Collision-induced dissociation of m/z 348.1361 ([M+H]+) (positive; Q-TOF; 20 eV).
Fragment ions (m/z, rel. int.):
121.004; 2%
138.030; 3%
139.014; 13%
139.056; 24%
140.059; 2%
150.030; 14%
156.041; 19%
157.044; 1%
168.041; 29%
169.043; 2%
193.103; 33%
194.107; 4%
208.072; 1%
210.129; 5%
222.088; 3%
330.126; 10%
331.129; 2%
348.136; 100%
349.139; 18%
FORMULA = C17H18FN3O4
SMILES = c1c(C(=O)N2CCCC2Cc2cccc(F)c2OC)n[nH]c1C(=O)O
NAME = 3-{2-[(3-fluoro-2-methoxyphenyl)methyl]pyrrolidine-1-carbonyl}-1H-pyrazole-5-carboxylic acid
